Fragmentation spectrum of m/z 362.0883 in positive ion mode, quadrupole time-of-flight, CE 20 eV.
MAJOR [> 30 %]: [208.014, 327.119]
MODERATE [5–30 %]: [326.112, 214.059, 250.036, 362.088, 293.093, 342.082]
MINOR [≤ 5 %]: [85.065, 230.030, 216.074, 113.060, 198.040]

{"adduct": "[M+H]+", "formula": "C15H15ClF3N3O2", "smiles": "FC(F)(F)c1cc(Cl)cc(NCc2noc(C3CCOCC3)n2)c1"}
